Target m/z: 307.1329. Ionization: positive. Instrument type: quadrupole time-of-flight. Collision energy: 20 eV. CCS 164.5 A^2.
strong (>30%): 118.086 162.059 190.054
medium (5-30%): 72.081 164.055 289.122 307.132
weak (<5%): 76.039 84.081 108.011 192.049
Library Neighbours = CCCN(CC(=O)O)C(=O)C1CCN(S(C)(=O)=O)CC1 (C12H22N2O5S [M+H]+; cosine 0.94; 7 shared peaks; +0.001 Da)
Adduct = [M+H]+
Candidate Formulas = C12H22N2O5S (+2.2 ppm), C13H24ClN2O2P (-2.5 ppm), C8H21F2N4O4P (-4.0 ppm), C18H17F3O (+8.1 ppm), C7H20F2N6O3S (-9.6 ppm); 41 CHNOPSFCl formulas within 10 ppm
Formula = C12H22N2O5S
Precursor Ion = C12H23N2O5S+
Diagnostic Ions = 84.081 = tetrahydropyridinium (piperidine type)
Rdbe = 3
Smiles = CC(C)N(CC(=O)O)C(=O)C1CCN(S(C)(=O)=O)CC1
